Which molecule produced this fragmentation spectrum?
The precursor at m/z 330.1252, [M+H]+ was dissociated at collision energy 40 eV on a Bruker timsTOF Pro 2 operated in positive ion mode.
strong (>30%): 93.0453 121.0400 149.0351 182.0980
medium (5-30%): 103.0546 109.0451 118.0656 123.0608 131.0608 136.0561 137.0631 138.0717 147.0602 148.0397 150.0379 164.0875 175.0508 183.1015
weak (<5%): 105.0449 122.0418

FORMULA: C17H16FN3O3
SMILES: NC(=O)c1ncccc1C(=O)N1CCOC(c2ccccc2F)C1
